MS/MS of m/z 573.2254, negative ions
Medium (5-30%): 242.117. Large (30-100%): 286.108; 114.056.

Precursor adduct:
[2M-H]-
Neutral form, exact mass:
287.1158
Which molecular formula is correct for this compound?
C16H17NO4
Report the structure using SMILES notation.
O=C(O)C1CCCN1C(=O)CCc1cc2ccccc2o1
Instrument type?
Bruker timsTOF Pro 2
Collision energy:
20/40/60 eV combined
CCS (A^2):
232.4
